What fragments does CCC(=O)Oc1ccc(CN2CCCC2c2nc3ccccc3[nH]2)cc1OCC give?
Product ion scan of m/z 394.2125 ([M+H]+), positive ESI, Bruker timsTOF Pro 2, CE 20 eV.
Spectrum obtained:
151.0759:15[C9H11O2+] 276.1603:100[C16H22NO3+] 325.1546:4 394.2132:34[C23H28N3O3+]
CCS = 188.2
